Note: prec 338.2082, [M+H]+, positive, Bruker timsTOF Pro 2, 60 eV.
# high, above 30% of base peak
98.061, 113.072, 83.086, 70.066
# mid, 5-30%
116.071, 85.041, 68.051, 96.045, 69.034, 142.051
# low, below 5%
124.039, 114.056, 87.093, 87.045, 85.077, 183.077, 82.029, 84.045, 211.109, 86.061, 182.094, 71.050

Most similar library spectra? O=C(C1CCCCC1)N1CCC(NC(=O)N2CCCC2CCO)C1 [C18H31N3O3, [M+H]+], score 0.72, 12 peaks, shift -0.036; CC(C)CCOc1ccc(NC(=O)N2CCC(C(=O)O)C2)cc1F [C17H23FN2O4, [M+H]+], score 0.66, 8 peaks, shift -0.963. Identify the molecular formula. C17H27N3O4. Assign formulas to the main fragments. 113.072 C5H9N2O+; 98.061 C5H8NO+; 83.086 C6H11+. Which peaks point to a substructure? 70.066 = pyrrolinium (proline/pyrrolidine immonium). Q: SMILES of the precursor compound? O=C(O)C1CCN(C(=O)NC2CCN(C(=O)C3CCCCC3)C2)C1.
